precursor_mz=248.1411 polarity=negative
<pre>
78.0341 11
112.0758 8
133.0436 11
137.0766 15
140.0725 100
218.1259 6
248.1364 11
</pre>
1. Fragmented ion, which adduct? [M-H]-
2. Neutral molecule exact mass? 249.1477
3. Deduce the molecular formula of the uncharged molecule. C13H19N3O2
4. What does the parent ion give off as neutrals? CH2O (formaldehyde) to 218.1259
5. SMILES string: O=C(NCc1cccnc1)NC1(CO)CCCC1
6. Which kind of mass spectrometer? Bruker timsTOF Pro 2
7. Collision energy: stepped 20/60 eV
8. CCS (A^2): 161.7
